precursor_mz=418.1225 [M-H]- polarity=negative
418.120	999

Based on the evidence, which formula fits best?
C20H19F2N3O5
MS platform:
Orbitrap ID-X
CE:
NCE 20%
